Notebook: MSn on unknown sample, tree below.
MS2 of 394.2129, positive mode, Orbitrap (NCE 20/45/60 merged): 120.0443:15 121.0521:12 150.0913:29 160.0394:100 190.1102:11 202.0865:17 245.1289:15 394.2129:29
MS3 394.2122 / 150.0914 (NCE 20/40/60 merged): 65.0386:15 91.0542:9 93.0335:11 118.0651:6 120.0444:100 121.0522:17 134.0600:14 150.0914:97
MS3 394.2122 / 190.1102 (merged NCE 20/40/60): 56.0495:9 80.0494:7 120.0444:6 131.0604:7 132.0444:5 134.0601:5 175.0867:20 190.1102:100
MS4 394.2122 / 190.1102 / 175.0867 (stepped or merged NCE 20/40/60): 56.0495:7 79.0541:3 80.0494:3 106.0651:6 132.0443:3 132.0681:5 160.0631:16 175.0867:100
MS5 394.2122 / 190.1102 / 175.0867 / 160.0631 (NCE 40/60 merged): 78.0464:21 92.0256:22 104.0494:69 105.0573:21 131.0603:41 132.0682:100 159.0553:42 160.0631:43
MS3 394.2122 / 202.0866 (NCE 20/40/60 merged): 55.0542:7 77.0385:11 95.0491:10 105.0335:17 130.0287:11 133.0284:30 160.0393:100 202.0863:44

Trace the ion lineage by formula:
C23H28N3O3+, minus C14H16N2O2 gives C9H12NO+
C23H28N3O3+, minus C12H14NO2 gives C11H14N2O+, minus CH3 gives C10H11N2O+, minus CH3 gives C9H8N2O+
C23H28N3O3+, minus C11H16N2O gives C12H12NO2+
1. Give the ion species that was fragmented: [M+H]+
2. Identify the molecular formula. C23H27N3O3
3. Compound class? Organoheterocyclic compounds > Diazinanes > Piperazines
4. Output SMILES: COc1ccccc1N1CCN(CCCCN2C(=O)c3ccccc3C2=O)CC1
